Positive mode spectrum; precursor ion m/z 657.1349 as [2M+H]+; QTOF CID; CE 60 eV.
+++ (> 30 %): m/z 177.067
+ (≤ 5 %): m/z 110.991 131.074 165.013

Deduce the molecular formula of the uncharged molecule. C15H12N4O3S. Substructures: aniline nitrogen, nitro, benzene ring, thiophene. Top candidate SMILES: O=[N+]([O-])c1ccc2c(c1)N(Cc1nnc(-c3cccs3)o1)CC2.
